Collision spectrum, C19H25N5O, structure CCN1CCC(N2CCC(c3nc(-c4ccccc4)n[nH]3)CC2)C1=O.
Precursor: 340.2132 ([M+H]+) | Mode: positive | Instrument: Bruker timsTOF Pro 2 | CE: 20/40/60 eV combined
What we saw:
(110.0972;6) (C7H12N+)
(172.0876;2) (C10H10N3+)
(184.0877;3) (C11H10N3+)
(193.1347;3) (C11H17N2O+)
(198.1037;14) (C12H12N3+)
(212.1192;8) (C13H14N3+)
(255.1614;67) (C15H19N4+)
(340.2149;100) (C19H26N5O+)
